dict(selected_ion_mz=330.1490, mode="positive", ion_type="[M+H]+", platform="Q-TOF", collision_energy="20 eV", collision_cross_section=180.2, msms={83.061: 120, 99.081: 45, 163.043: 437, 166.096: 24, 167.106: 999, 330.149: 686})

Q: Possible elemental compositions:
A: C14H23N3O4S (+2.4 ppm), C11H21F2N3O6 (+5.7 ppm), C11H19N7O5 (-9.2 ppm); 48 CHNOPSFCl formulas within 10 ppm
Q: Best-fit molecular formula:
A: C14H23N3O4S
Q: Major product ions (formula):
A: 163.043 C6H11O3S+; 99.081 C6H11O+; 83.061 C4H7N2+
Q: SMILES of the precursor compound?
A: Cn1cc(C2CN(S(=O)(=O)CC3CCOCC3)CCO2)cn1
